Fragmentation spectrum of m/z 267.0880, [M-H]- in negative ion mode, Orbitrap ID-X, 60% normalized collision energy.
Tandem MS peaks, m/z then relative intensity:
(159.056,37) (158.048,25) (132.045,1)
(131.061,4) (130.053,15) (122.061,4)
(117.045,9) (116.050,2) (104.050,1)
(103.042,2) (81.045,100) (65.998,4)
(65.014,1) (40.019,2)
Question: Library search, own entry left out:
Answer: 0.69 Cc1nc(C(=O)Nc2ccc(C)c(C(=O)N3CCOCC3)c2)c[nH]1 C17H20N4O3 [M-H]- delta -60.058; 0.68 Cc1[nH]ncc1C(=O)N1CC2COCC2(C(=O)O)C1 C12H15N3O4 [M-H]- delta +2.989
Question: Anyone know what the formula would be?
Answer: C14H12N4O2
Question: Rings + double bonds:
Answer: 11
Question: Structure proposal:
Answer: Cc1[nH]ncc1C(=O)Nc1cccc(-c2cnco2)c1
